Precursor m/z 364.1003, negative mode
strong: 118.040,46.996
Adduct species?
[M+Cl]-
Which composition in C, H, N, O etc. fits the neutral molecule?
C16H19N5OS
Which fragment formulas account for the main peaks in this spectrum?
118.040 C6H4N3-; 46.996 CH3S-
Mass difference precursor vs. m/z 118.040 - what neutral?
C10H15ClN2OS
Resolved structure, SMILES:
CSCCC(C(=O)NCc1nnc2ccccn12)n1cccc1
Compound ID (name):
4-(methylsulfanyl)-2-(1H-pyrrol-1-yl)-N-([1,2,4]triazolo[4,3-a]pyridin-3-ylmethyl)butanamide
Which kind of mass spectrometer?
Orbitrap ID-X
Collision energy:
NCE 60
